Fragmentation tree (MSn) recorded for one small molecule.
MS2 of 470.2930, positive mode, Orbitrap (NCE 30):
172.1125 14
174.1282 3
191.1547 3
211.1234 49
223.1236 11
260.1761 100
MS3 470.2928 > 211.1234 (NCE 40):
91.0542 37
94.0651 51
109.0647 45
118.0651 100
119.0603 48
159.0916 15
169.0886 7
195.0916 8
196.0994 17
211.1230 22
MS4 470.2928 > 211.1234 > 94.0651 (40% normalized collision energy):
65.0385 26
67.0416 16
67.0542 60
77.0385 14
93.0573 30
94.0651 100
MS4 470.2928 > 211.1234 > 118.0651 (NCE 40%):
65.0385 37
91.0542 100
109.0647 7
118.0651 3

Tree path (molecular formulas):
C29H36N5O+ -(C15H21N3O)-> C14H15N2+ -(C8H7N)-> C6H8N+
C29H36N5O+ -(C15H21N3O)-> C14H15N2+ -(C6H7N)-> C8H8N+
{"adduct": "[M+H]+", "formula": "C29H35N5O", "class": "Piperidines / Benzylpiperidines", "name": "N-(1-BENZYLPIPERIDIN-4-YL)-2-{4-[1-(4-METHYLPHENYL)-1H-PYRAZOL-4-YL]-1,2,3,6-TETRAHYDROPYRIDIN-1-YL}ACETAMIDE", "smiles": "Cc1ccc(-n2cc(C3=CCN(CC(=O)NC4CCN(Cc5ccccc5)CC4)CC3)cn2)cc1"}
